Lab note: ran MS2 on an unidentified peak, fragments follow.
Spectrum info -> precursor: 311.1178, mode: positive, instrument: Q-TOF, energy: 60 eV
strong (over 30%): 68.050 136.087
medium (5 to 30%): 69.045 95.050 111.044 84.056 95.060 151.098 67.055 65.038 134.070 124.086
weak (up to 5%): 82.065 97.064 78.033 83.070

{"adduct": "[M+H]+", "formula": "C13H18N4O3S", "smiles": "Cc1nc2n(n1)CCCC2NS(=O)(=O)c1cc(C)oc1C"}
